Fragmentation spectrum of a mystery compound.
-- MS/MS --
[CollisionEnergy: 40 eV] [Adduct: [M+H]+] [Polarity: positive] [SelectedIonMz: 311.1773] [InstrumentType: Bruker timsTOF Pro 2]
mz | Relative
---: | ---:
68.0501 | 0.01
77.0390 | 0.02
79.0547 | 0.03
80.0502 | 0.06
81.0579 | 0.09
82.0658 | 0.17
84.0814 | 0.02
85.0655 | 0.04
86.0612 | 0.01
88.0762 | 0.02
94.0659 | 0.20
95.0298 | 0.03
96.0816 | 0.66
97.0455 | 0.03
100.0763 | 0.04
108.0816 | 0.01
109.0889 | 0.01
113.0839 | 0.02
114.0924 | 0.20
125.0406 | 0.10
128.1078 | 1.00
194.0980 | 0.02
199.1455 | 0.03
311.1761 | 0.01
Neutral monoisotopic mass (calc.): 310.1693
Precursor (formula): C16H24FN2O3+
Peak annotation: 128.1078 C7H14NO+, 125.0406 C7H6FO+, 114.0924 C6H12NO+, 100.0763 C5H10NO+, 96.0816 C6H10N+, 85.0655 C5H9O+, 82.0658 C5H8N+, 81.0579 C5H7N+
Any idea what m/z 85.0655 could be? C5H9O+
Loss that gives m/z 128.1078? C9H10FNO2
Molecular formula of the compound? C16H23FN2O3
Rings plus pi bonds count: 6
Contained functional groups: amide, methoxy, tertiary amine, benzene ring, pyrrolidine, aryl fluoride
In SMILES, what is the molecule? N(C)(CC1CC(OC)CN1C)C(=O)COc1cccc(F)c1
